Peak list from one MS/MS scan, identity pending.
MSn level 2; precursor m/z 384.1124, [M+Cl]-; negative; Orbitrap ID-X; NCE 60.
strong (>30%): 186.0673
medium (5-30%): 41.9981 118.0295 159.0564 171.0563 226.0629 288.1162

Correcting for [M+Cl]-, the parent compound comes out at 384.1124 - 34.9694 = 349.1430 Da.
Mass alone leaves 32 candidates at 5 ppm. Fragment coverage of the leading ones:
C13H19N9OS -0.9 ppm, 100%
C20H19N3O3 +1.0 ppm, 100%
C17H20FN3O4 -2.3 ppm, 100%
Tie-break: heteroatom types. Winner C20H19N3O3 (+1.0 ppm, RDBE 13); runner-up C13H19N9OS needs more element kinds.
Peak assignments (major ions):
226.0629 C12H8N3O2-, loss of C8H11ClO
186.0673 C10H8N3O-, loss of C10H11ClO2
171.0563 C10H7N2O-, loss of C10H12ClNO2
41.9981 CNO-, loss of C19H19ClN2O2; cyanate
Solution: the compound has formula C20H19N3O3 and SMILES COc1ccccc1CCC(=O)Nc1cnc(-c2cccc(O)c2)nc1.
